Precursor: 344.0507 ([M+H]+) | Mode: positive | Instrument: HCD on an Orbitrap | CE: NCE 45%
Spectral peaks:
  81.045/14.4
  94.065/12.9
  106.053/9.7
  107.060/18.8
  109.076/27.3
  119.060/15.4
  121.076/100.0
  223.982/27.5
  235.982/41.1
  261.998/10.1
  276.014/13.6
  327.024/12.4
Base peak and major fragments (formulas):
235.982 C9H7BrN3+, 223.982 C8H7BrN3+, 121.076 C7H9N2+, 109.076 C6H9N2+, 107.060 C6H7N2+
Fragment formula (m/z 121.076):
C7H9N2+
Seeing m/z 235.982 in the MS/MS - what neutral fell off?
C6H8N2
Q: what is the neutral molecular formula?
C15H14BrN5
Present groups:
aniline nitrogen, benzene ring, imidazole, pyrimidine, aryl bromide
Structural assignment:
Brc1ccc2ncnc(N3CC(Cn4ccnc4)C3)c2c1
